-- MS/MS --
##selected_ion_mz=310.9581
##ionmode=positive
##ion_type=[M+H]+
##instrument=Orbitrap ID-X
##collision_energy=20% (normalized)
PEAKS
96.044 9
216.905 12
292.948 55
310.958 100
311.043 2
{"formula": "C12H8BrClN2O", "rdbe": "9", "smiles": "O=C(Nc1ccccn1)c1cc(Br)ccc1Cl"}
